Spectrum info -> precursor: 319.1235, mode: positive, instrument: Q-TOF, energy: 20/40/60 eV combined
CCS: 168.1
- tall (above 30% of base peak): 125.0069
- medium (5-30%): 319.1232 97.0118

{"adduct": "[M+H]+", "neutral_mass": "318.1150", "candidate_formulas": "C10H13F3N8O (-0.7 ppm), C15H15F5N2 (+2.2 ppm), C15H18N4O2S (+3.7 ppm), C9H21Cl2FN6O (+7.6 ppm), C8H21ClFN6O2P (+8.2 ppm); 58 CHNOPSFCl formulas within 10 ppm", "formula": "C15H18N4O2S", "fragments": "125.0069 C6H5OS+, 97.0118 C5H5S+", "groups": "amide; methoxy; piperazine; thiophene; pyrimidine", "smiles": "COc1ccnc(N2CCN(C(=O)c3sccc3C)CC2)n1", "name": "4-methoxy-2-[4-(3-methylthiophene-2-carbonyl)piperazin-1-yl]pyrimidine"}
